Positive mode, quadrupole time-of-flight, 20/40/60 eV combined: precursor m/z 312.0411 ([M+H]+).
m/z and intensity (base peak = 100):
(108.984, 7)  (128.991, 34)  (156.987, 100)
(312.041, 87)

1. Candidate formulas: C12H10ClF4NO2 (+0.7 ppm), C10H15ClNO6P (+4.1 ppm), C12H7F2N3O5 (-5.0 ppm); 72 CHNOPSFCl formulas within 10 ppm
2. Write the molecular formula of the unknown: C12H10ClF4NO2
3. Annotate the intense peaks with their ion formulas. 108.984 C6H2Cl+
4. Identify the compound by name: 1-(2-chloro-4-fluorobenzoyl)-3-(trifluoromethyl)pyrrolidin-3-ol
5. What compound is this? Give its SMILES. O=C(c1ccc(F)cc1Cl)N1CCC(O)(C(F)(F)F)C1
